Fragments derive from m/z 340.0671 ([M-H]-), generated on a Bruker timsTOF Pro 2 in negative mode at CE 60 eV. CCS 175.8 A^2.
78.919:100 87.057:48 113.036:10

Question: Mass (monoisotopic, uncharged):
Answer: 341.0739
Question: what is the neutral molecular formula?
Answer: C14H20BrN3O2
Question: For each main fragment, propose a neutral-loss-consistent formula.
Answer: 113.036 C4H5N2O2-; 87.057 C3H7N2O-; 78.919 Br-
Question: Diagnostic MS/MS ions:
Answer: 78.919 = bromide
Question: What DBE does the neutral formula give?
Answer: 6
Question: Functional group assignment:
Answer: amide, urea, benzene ring, aryl bromide
Question: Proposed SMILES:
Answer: CNC(=O)CNC(=O)NCC(C)(C)c1cccc(Br)c1
